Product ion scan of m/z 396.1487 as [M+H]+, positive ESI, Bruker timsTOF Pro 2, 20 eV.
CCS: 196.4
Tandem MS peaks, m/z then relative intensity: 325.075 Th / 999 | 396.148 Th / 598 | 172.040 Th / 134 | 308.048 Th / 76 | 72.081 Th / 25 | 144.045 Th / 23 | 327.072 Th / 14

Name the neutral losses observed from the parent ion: C4H9N (pyrrolidine) to 325.075. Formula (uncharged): C22H22ClN3O2. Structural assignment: O=C(NCC(c1ccccc1Cl)N1CCCC1)c1cc2ccccc2c(=O)[nH]1. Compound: N-[2-(2-chlorophenyl)-2-(pyrrolidin-1-yl)ethyl]-1-oxo-1,2-dihydroisoquinoline-3-carboxamide.
